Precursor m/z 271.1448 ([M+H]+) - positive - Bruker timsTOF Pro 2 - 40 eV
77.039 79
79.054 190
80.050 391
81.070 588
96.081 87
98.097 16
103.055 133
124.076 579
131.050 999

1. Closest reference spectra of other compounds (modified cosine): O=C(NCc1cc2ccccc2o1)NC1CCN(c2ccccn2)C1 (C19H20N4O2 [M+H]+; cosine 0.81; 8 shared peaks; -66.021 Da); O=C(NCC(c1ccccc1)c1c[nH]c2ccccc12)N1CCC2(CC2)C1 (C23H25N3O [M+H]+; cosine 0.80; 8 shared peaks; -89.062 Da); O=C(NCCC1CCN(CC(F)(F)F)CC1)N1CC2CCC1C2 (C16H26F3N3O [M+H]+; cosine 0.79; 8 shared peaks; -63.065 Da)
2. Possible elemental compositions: C16H18N2O2 (+2.6 ppm), C14H23O3P (-3.5 ppm), C11H24FO4P (-7.8 ppm), C13H22N2O2S (-9.9 ppm); 19 CHNOPSFCl formulas within 10 ppm
3. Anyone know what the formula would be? C16H18N2O2
4. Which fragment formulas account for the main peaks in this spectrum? 131.050 C9H7O+; 124.076 C7H10NO+; 81.070 C6H9+
5. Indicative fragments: 77.039 = phenyl
6. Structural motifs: urea; benzene ring; piperidine; pyrrolidine; furan
7. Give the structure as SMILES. O=C(NCc1coc2ccccc12)N1CC2CCC1C2
